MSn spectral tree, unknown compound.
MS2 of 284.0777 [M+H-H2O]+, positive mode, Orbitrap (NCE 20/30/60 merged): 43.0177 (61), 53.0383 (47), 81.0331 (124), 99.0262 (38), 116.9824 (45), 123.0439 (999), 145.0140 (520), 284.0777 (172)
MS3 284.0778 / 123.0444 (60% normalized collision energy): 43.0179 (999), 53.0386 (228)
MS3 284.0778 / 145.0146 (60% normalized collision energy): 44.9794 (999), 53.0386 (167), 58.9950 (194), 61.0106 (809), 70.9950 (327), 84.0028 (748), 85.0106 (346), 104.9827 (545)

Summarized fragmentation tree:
C13H18NO2S2+, minus C6H11NS2 gives C7H7O2+
C13H18NO2S2+, minus C7H9NO2 gives C6H9S2+
Give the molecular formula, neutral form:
C13H19NO3S2
Any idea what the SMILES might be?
c1c(C)oc(C)c1C(=O)NCC1(O)CSCCSC1
Proper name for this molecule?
N-[(6-Hydroxy-1,4-dithiepan-6-yl)methyl]-2,5-dimethylfuran-3-carboxamide
